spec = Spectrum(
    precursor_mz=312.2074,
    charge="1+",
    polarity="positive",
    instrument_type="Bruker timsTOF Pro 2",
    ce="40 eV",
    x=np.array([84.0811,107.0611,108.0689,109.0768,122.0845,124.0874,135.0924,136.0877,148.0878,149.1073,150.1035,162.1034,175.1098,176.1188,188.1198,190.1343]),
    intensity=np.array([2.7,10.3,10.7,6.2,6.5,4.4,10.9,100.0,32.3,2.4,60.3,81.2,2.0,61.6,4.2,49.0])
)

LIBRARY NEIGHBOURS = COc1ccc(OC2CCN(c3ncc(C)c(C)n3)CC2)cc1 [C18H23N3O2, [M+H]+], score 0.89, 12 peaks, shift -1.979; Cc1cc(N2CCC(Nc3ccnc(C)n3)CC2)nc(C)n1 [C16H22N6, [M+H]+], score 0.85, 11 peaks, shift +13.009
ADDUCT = [M+H]+
NEUTRAL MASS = 311.1998
FORMULA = C19H25N3O
FRAGMENTS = 190.1343 C11H16N3+; 176.1188 C10H14N3+; 162.1034 C9H12N3+; 150.1035 C8H12N3+; 148.0878 C8H10N3+; 136.0877 C7H10N3+; 135.0924 C8H11N2+; 108.0689 C6H8N2+
GROUPS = benzene ring, piperidine, pyrimidine
SMILES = Cc1cc(C)nc(N2CCC(Oc3c(C)cccc3C)CC2)n1
